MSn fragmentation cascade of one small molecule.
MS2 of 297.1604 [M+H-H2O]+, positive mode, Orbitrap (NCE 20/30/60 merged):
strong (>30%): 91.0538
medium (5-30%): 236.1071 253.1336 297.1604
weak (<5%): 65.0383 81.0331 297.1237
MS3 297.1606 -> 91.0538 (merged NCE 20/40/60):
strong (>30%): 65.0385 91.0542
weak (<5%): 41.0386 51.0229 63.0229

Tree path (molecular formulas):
C18H21N2O2+ -(C11H14N2O2)-> C7H7+
Formula	C18H22N2O3
Smiles	N#CCCN(Cc1ccccc1)C(=O)C1CCCCC1C(=O)O
